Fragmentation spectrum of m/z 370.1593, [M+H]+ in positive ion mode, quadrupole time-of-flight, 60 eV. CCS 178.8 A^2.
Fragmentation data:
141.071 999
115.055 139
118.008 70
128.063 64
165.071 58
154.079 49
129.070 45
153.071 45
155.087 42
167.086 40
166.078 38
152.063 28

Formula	C20H23N3O2S
Smiles	O=c1[nH]nc(SCCCc2cccc3ccccc23)n1CC1CCCO1
Name	3-{[3-(naphthalen-1-yl)propyl]sulfanyl}-4-[(oxolan-2-yl)methyl]-4,5-dihydro-1H-1,2,4-triazol-5-one
